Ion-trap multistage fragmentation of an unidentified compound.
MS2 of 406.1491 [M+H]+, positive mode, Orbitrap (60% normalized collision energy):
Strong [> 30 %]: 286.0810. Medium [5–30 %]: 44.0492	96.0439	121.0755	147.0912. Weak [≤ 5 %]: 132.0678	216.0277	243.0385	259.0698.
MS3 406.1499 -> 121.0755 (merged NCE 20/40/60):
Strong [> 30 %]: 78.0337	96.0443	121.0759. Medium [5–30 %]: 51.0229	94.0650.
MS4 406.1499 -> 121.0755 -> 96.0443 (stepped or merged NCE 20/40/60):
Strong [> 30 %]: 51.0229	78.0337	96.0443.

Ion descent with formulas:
C22H21FN5S+ -(C15H12FN3S)-> C7H9N2+
formula	C22H20FN5S
smiles	Cc1sc2ncnc(N3CCN(c4ccccn4)CC3)c2c1-c1ccc(F)cc1
